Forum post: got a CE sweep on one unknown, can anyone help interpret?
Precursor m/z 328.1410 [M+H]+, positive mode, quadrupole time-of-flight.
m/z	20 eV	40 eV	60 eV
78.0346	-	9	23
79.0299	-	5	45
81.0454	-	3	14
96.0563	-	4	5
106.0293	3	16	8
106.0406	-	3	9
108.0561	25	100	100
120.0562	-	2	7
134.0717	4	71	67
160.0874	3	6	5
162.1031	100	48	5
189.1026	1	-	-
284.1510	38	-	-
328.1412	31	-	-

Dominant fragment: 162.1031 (C9H12N3+) at low energy, 108.0561 (C5H6N3+) at high energy.
Fragment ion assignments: 284.1510 C15H18N5O+; 162.1031 C9H12N3+; 134.0717 C7H8N3+; 108.0561 C5H6N3+; 106.0293 C6H4NO+; 81.0454 C4H5N2+; 79.0299 C4H3N2+; 78.0346 C5H4N+. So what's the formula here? C16H17N5O3. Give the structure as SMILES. O=C(NC1CCN(c2ncccn2)CC1)c1ccc(C(=O)O)nc1.
